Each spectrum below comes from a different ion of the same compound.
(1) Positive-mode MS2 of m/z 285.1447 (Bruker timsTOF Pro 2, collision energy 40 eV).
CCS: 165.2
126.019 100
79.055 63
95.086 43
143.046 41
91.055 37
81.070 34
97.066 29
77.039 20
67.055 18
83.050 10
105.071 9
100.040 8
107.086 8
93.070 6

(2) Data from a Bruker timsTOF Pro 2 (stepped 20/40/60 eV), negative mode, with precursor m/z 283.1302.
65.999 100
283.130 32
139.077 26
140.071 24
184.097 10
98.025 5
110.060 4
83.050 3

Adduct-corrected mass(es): 284.1374 from 285.1447 as [M+H]+; 284.1375 from 283.1302 as [M-H]-.
Which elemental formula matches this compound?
C13H20N2O5
Write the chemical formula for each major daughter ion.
from the [M+H]+ precursor, 143.046 C5H7N2O3+, 126.019 C5H4NO3+, 95.086 C7H11+, 91.055 C7H7+, 79.055 C6H7+
Structure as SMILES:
COc1cc(C(=O)NC(CCO)C2CCOCC2)on1
